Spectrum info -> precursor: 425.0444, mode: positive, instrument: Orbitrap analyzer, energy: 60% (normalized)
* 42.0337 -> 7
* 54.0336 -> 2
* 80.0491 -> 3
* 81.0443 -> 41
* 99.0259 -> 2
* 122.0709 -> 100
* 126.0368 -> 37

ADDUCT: [M]+
FORMULA: C12H19N4O7P2S+
FRAGMENTS: 126.0368 C6H8NS+; 122.0709 C6H8N3+
GROUPS: phosphate, thiazole, pyrimidine
SMILES: O=P(O)(OCCc1sc[n+](Cc2cnc(C)nc2N)c1C)OP(=O)(O)O
NAME: thiamine diphosphate
